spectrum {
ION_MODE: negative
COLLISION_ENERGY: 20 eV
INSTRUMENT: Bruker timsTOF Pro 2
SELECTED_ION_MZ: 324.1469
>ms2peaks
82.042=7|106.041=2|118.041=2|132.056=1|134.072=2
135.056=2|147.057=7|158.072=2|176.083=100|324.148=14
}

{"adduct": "[M-H]-", "candidate_formulas": "C17H19N5O2 (+0.9 ppm), C14H20FN5O3 (-2.6 ppm), C14H25F2NO3S (+5.7 ppm), C9H20FN7O5 (+9.8 ppm); 30 CHNOPSFCl formulas within 10 ppm", "formula": "C17H19N5O2", "fragments": "176.083 C9H10N3O-, 147.057 C8H7N2O-, 82.042 C3H4N3-", "smiles": "Cc1ccc(Cn2nccc2NC(=O)NC(C)c2ccncc2)o1"}
